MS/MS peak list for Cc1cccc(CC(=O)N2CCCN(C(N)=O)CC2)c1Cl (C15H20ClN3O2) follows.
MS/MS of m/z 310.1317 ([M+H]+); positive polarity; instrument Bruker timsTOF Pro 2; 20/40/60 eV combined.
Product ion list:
77.039, int 7 C6H5+
99.056, int 8 C4H7N2O+
99.092, int 8 C5H11N2+
101.108, int 50 C5H13N2+
103.055, int 15 C8H7+
127.087, int 83 C6H11N2O+
139.031, int 100 C8H8Cl+
144.113, int 7 C6H14N3O+
267.126, int 19 C14H20ClN2O+
293.106, int 14 C15H18ClN2O2+
310.132, int 14 C15H21ClN3O2+
Ion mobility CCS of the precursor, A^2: 167.1
